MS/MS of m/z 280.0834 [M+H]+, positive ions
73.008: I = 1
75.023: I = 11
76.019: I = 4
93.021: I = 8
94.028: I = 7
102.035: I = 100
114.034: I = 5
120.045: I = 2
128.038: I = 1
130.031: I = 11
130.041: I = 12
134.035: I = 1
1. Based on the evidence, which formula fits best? C14H9N5O2
2. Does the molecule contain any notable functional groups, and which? amide; nitrile; benzene ring; furan
3. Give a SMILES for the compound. N#Cc1ccc(C(=O)Nc2nnc(-c3ccoc3)[nH]2)cc1
4. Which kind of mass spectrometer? Bruker timsTOF Pro 2
5. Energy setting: 60 eV
6. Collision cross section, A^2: 169.3
